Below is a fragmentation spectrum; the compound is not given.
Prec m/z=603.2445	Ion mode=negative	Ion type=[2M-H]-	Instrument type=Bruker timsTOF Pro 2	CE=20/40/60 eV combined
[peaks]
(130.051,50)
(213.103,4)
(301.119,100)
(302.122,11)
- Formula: C16H18N2O4
- SMILES: Cc1cccc2[nH]cc(CC(=O)N3CCOC(C(=O)O)C3)c12
